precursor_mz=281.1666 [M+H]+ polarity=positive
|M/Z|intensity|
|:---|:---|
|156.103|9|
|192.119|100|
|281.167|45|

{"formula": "C15H21FN2O2", "precursor_ion": "C15H22FN2O2+", "fragments": "192.119 C12H15FN+; 156.103 C8H14NO2+", "rdbe": "6", "smiles": "COCC(=O)NC1CCCN(c2cc(C)ccc2F)C1", "instrument": "Bruker timsTOF Pro 2", "collision_energy": "20 eV", "ccs": "169.1"}
